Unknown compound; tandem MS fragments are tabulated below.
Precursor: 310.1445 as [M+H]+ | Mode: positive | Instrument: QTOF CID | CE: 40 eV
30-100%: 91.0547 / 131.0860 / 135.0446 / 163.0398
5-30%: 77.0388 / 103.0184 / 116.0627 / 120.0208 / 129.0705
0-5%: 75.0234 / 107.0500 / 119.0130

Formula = C19H19NO3
Smiles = C(NC(=O)c1ccc(C(=O)OC)cc1)(c1ccccc1)C1CC1
